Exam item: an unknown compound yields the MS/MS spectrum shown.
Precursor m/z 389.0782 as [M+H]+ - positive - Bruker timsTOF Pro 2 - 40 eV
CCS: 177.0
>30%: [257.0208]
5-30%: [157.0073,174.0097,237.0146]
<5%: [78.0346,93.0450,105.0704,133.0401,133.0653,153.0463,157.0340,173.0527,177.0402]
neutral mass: 388.0705
precursor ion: C16H16F3N2O4S+
fragments: 174.0097 C5H6N2O3S+; 133.0653 C9H9O+
formula: C16H15F3N2O4S
rdbe: 9
groups: sulfonamide; benzene ring; pyridine; trifluoromethyl
smiles: O=S(=O)(NC1CCOc2ccccc21)c1ccc(OCC(F)(F)F)nc1
